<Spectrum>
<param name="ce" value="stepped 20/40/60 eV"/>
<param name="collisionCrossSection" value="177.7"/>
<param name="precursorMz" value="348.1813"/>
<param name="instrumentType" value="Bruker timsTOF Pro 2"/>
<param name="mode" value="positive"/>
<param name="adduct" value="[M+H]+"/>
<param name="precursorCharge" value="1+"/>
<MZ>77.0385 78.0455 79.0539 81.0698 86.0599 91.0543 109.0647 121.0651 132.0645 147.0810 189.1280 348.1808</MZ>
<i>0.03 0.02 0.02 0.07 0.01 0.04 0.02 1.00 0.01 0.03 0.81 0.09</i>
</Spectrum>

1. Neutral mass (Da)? 347.1733
2. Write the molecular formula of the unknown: C19H25NO5
3. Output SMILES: C1CCCCC1(C(=O)N1CCOC(C(=O)O)C1)c1ccc(OC)cc1
